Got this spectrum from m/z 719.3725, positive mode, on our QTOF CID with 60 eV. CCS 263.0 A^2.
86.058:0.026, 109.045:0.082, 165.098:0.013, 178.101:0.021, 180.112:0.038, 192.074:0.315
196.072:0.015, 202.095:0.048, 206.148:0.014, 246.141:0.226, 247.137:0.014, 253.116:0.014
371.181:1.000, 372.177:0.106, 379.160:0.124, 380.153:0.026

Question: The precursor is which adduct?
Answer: [2M+Na]+
Question: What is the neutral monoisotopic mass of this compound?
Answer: 348.1910
Question: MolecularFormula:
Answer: C16H24N6O3
Question: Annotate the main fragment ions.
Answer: 371.181 C16H24N6NaO3+, 202.095 C9H13N3NaO+, 192.074 C7H11N3NaO2+, 180.112 C9H14N3O+
Question: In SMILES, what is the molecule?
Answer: Cc1noc(C2CC(O)CN2C(=O)Nc2ccn(CCC(C)C)n2)n1
